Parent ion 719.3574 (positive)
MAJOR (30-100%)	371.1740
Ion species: [2M+Na]+
Neutral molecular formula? C22H24N2O2
Major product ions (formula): 371.1740 C22H24N2NaO2+
Instrument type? Bruker timsTOF Pro 2
Which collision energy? 20 eV
Collision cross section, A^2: 259.2
